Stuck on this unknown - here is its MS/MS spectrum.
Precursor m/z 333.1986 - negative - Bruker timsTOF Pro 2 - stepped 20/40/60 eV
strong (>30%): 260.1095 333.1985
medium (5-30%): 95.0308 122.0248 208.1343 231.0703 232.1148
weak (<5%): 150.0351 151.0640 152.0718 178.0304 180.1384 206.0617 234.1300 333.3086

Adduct [M-H]- -> M = 333.1986 + 1.0073 = 334.2059 Da
Within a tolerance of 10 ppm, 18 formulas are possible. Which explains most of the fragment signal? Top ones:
C19H27FN2O2 +0.7 ppm, 95%
C12H27FN8S -1.4 ppm, 77%
C14H28ClFN6 +3.2 ppm, 89%
C12H24F2N8O +5.3 ppm, 87%
C11H26N8O4 -5.5 ppm, 81%
Chosen: C19H27FN2O2. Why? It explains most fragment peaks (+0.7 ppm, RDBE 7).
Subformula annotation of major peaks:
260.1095 C15H15FNO2-, loss of C4H11N
232.1148 C14H15FNO-, loss of C5H11NO
231.0703 C13H10FNO2-, loss of C6H16N
208.1343 C12H18NO2-, loss of C7H8FN
95.0308 C6H4F-, loss of C13H22N2O2
Cleavage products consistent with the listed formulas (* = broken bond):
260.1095 *C(=O)CC1(C(=O)NCc2ccc(F)cc2)CCCC1
232.1148 *CC1(C(=O)NCc2ccc(F)cc2)CCCC1
208.1343 *C(=O)C1(CC(=O)NC(C)(C)C)CCCC1
95.0308 *c1ccc(F)cc1
The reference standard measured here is 1-[(tert-butylcarbamoyl)methyl]-N-[(4-fluorophenyl)methyl]cyclopentane-1-carboxamide, C19H27FN2O2, CC(C)(C)NC(=O)CC1(C(=O)NCc2ccc(F)cc2)CCCC1.
